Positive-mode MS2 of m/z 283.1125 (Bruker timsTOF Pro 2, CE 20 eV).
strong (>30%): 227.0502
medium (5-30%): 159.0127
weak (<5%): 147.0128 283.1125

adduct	[M+H]+
neutral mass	282.1048
candidate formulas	C13H16ClFN4 (+1.7 ppm), C13H18F4S (-4.6 ppm), C10H14N6O4 (-8.6 ppm); 31 CHNOPSFCl formulas within 10 ppm
formula	C13H16ClFN4
fragments	227.0502 C9H9ClFN4+, 159.0127 C6H5ClFN2+
smiles	CC(C)(C)n1cc(CNc2ncc(F)cc2Cl)cn1
name	N-[(1-tert-butyl-1H-pyrazol-4-yl)methyl]-3-chloro-5-fluoropyridin-2-amine
